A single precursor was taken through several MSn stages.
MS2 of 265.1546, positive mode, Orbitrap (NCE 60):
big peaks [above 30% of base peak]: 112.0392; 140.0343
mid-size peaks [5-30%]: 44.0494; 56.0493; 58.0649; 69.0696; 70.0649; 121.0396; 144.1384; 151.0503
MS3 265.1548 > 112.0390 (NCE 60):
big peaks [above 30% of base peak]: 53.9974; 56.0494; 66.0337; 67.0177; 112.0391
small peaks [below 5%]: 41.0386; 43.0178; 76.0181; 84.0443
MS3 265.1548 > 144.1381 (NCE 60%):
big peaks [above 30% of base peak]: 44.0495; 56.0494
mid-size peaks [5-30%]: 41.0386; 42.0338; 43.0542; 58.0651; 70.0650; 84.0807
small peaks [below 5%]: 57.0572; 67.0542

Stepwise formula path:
C14H21N2O3+ -(C9H15NO)-> C5H6NO2+
C14H21N2O3+ -(C6H3NO2)-> C8H18NO+
ADDUCT	[M+H]+
FORMULA	C14H20N2O3
NAME	2-[2-(propan-2-yl)-1,4-oxazepane-4-carbonyl]pyridin-3-ol
SMILES	CC(C)C1CN(C(=O)c2ncccc2O)CCCO1
